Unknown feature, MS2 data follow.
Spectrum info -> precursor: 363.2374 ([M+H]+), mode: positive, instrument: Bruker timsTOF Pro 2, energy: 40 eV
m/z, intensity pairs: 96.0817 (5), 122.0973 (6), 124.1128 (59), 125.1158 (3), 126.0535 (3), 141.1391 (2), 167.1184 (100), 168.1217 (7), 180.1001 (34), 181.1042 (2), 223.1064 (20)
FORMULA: C17H29F3N4O
SMILES: O=C(NCC1CCN(CC(F)(F)F)CC1)NC1CCN(C2CC2)CC1
